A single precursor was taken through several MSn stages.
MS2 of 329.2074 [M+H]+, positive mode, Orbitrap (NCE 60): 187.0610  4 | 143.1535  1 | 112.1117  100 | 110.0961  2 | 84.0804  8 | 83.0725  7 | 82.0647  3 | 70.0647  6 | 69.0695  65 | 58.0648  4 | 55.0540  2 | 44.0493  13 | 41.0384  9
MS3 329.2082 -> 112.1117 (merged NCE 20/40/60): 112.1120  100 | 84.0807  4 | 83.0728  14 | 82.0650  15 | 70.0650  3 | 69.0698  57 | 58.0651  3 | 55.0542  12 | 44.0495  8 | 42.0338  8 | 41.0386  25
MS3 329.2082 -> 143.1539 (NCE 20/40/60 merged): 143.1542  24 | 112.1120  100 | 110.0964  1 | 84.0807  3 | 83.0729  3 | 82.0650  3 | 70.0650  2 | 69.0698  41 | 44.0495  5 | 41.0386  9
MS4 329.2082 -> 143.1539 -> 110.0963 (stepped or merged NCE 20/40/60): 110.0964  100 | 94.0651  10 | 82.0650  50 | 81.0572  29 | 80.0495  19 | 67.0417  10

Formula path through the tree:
C17H25N6O+ -(C10H11N5O)-> C7H14N+
C17H25N6O+ -(C9H6N4O)-> C8H19N2+ -(CH7N)-> C7H12N+
Question: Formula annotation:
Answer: C17H24N6O
Question: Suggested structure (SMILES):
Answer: CC1CN(C)CCC1N(C)C(=O)Nc1cnn(-c2ccccc2)n1
